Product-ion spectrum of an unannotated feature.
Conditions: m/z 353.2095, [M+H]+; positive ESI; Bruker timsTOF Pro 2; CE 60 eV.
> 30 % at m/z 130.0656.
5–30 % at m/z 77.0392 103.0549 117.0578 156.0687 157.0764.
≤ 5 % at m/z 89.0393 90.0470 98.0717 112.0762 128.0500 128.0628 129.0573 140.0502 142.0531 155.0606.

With [M+H]+ as the ion type, we get M = 353.2095 - 1.0073 = 352.2022.
Even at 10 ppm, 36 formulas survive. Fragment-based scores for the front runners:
C16H25FN6O2 -0.2 ppm, 97%
C17H29N4O2P -1.7 ppm, 97%
C19H24N6O +3.0 ppm, 100%
Top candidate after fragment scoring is C19H24N6O at +3.0 ppm with RDBE 11.
Sub-formulas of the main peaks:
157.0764 C10H9N2+, loss of C9H16N4O
156.0687 C10H8N2+, loss of C9H17N4O
155.0606 C10H7N2+, loss of C9H18N4O
140.0502 C10H6N+, loss of C9H19N5O
128.0500 C9H6N+, loss of C10H19N5O
77.0392 C6H5+, loss of C13H20N6O; phenyl
The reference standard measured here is 3-[(4-methyl-4H-1,2,4-triazol-3-yl)methyl]-1-[(1-phenyl-1H-pyrazol-5-yl)methyl]piperidin-3-ol, C19H24N6O, Cn1cnnc1CC1(O)CCCN(Cc2ccnn2-c2ccccc2)C1.
